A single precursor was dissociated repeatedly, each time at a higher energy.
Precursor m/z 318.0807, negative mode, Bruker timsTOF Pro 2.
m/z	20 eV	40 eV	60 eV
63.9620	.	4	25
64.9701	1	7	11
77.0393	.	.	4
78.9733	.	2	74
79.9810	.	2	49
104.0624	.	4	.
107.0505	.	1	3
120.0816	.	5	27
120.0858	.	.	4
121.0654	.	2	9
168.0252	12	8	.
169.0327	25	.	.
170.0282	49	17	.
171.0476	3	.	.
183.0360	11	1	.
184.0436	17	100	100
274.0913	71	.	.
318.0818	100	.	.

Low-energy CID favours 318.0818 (C16H16NO4S-), whereas high-energy CID favours 184.0436 (C8H10NO2S-).
Question: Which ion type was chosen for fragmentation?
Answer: [M-H-H2O]-
Question: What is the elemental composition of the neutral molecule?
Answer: C16H19NO5S
Question: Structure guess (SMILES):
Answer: CS(=O)(=O)Cc1ccccc1CNC(=O)C1(C(=O)O)CC=CC1
